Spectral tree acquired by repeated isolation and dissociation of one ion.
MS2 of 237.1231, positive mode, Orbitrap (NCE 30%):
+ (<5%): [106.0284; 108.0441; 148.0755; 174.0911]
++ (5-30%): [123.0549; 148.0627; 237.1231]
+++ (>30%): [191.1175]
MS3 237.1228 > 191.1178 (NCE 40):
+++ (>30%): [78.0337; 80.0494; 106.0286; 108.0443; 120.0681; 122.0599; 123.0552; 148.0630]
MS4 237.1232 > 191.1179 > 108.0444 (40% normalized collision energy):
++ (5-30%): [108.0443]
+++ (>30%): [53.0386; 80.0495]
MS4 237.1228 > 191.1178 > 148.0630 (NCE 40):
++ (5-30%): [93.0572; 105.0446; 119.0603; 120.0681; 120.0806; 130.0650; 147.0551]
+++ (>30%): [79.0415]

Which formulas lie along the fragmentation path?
C12H17N2O3+ -(CH2O2)-> C11H15N2O+ -(C5H9N)-> C6H6NO+
C12H17N2O3+ -(CH2O2)-> C11H15N2O+ -(C3H7)-> C8H8N2O+
Anyone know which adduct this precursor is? [M+H]+
Formula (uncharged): C12H16N2O3
Putative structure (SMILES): CC(C)C(C)(NC(=O)c1cccnc1)C(=O)O
